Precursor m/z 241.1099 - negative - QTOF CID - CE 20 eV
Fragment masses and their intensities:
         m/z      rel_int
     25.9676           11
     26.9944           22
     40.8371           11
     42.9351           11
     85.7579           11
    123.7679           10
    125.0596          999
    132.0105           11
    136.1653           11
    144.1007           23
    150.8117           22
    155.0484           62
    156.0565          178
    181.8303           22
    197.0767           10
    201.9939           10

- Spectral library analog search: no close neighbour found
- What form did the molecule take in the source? [M-H]-
- Which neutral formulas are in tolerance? C5H16ClFN8 (+0.5 ppm), C13H14N4O (+1.7 ppm), C10H15FN4O2 (-3.0 ppm), C8H14F4N4 (+7.1 ppm); 12 CHNOPSFCl formulas within 10 ppm
- What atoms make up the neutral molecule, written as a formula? C13H14N4O
- Precursor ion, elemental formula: C13H13N4O-
- Peak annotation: 156.0565 C9H6N3-, 125.0596 C5H7N3O-
- Proposed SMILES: CCCc1nnc(NCc2cccc(C#N)c2)o1
- Record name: 3-{[(5-propyl-1,3,4-oxadiazol-2-yl)amino]methyl}benzonitrile
